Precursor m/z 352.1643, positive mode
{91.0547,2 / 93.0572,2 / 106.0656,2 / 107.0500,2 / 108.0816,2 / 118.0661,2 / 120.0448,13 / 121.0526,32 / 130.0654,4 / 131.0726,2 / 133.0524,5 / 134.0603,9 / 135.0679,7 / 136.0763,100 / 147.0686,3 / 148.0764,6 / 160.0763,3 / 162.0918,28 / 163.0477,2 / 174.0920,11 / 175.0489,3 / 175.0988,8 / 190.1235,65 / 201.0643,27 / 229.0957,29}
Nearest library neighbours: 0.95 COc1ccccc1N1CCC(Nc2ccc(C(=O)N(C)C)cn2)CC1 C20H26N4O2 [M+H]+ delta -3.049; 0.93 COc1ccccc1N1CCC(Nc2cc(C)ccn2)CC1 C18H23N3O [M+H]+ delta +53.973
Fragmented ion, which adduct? [M+H]+
Based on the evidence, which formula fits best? C18H20F3N3O
Key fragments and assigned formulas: 229.0957 C11H12F3N2+, 190.1235 C12H16NO+, 162.0918 C10H12NO+, 136.0763 C8H10NO+, 121.0526 C7H7NO+
Which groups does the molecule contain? methoxy, aniline nitrogen, benzene ring, pyridine, piperidine, trifluoromethyl
Proposed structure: COc1ccccc1N1CCC(Nc2cc(C(F)(F)F)ccn2)CC1
Instrument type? Bruker timsTOF Pro 2
Collision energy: 40 eV
Collision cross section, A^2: 180.1
